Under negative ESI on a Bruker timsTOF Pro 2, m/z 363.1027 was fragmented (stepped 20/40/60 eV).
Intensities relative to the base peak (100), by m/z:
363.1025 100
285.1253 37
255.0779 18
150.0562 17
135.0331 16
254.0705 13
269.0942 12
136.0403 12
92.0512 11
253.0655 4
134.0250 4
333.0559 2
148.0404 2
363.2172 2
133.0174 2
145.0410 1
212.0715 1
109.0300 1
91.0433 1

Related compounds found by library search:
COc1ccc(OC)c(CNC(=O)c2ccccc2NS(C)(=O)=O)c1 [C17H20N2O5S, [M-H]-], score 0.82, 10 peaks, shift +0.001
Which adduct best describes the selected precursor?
[M-H]-
Formula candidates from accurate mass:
C12H23F3N2O3S2 (-0.7 ppm), C17H20N2O5S (+1.9 ppm), C13H19F2N4O4P (-3.4 ppm), C14H16N6O6 (-8.7 ppm); 124 CHNOPSFCl formulas within 10 ppm
Molecular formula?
C17H20N2O5S
MS2 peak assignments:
285.1253 C16H17N2O3-, 269.0942 C15H13N2O3-, 150.0562 C8H8NO2-, 92.0512 C6H6N-
Proposed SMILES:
COc1ccc(CNC(=O)c2ccccc2NS(C)(=O)=O)cc1OC
